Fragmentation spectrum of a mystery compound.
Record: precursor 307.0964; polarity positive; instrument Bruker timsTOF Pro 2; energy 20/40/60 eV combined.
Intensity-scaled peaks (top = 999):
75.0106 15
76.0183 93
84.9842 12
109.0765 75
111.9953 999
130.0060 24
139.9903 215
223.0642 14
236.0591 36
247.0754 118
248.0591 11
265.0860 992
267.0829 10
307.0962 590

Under [M+H]+, neutral M equals 307.0964 - 1.0073 = 306.0891 Da.
Formula: C14H15ClN4O2, +2.5 ppm, RDBE 9 (one of 63 candidates at 10 ppm).
Can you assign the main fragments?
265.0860 C12H14ClN4O+, loss of C2H2O
247.0754 C12H12ClN4+, loss of C2H4O2
139.9903 C6H3ClNO+, loss of C8H13N3O
111.9953 C5H3ClN+, loss of C9H13N3O2
109.0765 C6H9N2+, loss of C8H7ClN2O2
76.0183 C5H2N+, loss of C9H14ClN3O2
Matched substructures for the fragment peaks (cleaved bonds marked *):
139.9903 *C(=O)c1ccc(Cl)cn1
111.9953 *c1ccc(Cl)cn1
76.0183 *c1ccc(*)nc1
Verdict: Cc1nc(C2CCCN(C(=O)c3ccc(Cl)cn3)C2)no1 (formula C14H15ClN4O2).
